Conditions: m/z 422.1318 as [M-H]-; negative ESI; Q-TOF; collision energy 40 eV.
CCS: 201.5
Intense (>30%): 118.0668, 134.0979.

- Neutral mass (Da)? 423.1383
- Neutral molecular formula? C20H26ClN3O3S
- Identify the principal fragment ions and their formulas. 134.0979 C9H12N-, 118.0668 C8H8N-
- Which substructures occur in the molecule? amide, sulfonamide, benzene ring, pyridine, aryl chloride
- Deduced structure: CCN(CC)S(=O)(=O)c1cc(NC(=O)C(c2ccncc2)C(C)C)ccc1Cl
- Chemical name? N-[4-chloro-3-(diethylsulfamoyl)phenyl]-3-methyl-2-(pyridin-4-yl)butanamide
